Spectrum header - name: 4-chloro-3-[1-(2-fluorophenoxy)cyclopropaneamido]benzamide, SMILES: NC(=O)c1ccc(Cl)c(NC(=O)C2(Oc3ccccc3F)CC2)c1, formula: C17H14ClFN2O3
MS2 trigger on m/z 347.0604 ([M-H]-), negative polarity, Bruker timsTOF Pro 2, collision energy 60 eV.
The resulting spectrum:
picco 111.025 int. 100 = C6H4FO-
picco 209.053 int. 19
picco 184.056 int. 13
picco 91.020 int. 12
picco 164.051 int. 6
picco 225.023 int. 4
picco 90.035 int. 3 = C6H4N-
